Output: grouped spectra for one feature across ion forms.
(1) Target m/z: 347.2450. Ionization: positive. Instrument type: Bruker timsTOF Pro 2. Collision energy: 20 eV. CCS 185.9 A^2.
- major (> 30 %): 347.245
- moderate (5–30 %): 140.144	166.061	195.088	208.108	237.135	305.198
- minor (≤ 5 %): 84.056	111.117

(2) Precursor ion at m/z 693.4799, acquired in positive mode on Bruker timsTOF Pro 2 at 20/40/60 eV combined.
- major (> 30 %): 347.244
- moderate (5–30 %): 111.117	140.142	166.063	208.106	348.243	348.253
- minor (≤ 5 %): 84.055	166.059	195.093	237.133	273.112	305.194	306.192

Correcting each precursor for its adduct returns 346.2377 from 347.2450 as [M+H]+, 346.2363 from 693.4799 as [2M+H]+.
Which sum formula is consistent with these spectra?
C19H30N4O2
Which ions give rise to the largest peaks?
from the [2M+H]+ precursor, 347.244 C19H31N4O2+; 208.106 C10H14N3O2+; 166.063 C7H8N3O2+; 140.142 C9H18N+; 111.117 C8H15+
Assigned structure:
CC1CCCC(N2CC(C(=O)Nc3ccnn3C(C)C)CC2=O)C1C
